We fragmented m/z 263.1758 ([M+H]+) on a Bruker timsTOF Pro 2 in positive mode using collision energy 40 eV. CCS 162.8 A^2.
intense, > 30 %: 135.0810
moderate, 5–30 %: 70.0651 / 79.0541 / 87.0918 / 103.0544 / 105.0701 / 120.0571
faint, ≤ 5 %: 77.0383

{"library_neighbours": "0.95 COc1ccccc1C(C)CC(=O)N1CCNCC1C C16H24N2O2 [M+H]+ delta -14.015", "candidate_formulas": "C15H22N2O2 (+1.5 ppm), C12H23FN2O3 (-2.9 ppm), C10H23ClN6 (+4.8 ppm); 7 CHNOPSFCl formulas within 10 ppm", "formula": "C15H22N2O2", "diagnostic_ions": "77.0383 = phenyl, 70.0651 = pyrrolinium (proline/pyrrolidine immonium)", "groups": "amide, methoxy, primary amine, benzene ring, pyrrolidine", "smiles": "NC1CCN(C(=O)CC(C)c2ccc(OC)cc2)C1"}
